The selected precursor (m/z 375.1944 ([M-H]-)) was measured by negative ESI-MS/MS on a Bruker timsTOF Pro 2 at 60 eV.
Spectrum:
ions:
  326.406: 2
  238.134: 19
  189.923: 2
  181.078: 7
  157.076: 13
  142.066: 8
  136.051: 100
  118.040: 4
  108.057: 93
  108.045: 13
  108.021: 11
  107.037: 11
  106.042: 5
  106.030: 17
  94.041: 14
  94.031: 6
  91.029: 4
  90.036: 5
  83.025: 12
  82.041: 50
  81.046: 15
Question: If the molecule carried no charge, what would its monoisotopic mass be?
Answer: 376.2012
Question: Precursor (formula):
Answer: C21H23N6O-
Question: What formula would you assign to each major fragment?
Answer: 238.134 C15H16N3-; 136.051 C6H6N3O-; 108.057 C5H6N3-; 82.041 C3H4N3-; 81.046 C4H5N2-
Question: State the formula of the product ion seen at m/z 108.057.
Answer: C5H6N3-
Question: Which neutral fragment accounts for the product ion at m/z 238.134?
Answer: C6H7N3O
Question: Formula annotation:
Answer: C21H24N6O
Question: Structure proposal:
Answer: O=C(CCCc1c[nH]nn1)N1CCC(c2nccc(-c3ccccc3)n2)CC1
